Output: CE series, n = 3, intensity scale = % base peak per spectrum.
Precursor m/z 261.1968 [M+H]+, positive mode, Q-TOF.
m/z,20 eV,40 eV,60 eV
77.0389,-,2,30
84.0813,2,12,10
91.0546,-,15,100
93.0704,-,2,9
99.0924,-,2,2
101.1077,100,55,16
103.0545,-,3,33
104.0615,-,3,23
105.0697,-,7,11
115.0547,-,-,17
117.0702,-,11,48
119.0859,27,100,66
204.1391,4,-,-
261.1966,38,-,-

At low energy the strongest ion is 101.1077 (C5H13N2+), but at high energy 91.0546 (C7H7+) outgrows it.
1. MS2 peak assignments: 119.0859 C9H11+; 117.0702 C9H9+; 115.0547 C9H7+; 105.0697 C8H9+; 104.0615 C8H8+; 103.0545 C8H7+; 101.1077 C5H13N2+; 91.0546 C7H7+
2. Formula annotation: C16H24N2O
3. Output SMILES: Cc1ccccc1C(C)CC(=O)N1CCNCC1C
